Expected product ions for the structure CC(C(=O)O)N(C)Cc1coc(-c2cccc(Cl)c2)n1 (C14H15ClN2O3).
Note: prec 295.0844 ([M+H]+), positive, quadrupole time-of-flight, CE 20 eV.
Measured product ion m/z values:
Tall [over 30%]: 192.022,249.079 | Medium [5 to 30%]: 137.016,164.027,295.085
Ion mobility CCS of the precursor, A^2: 169.8
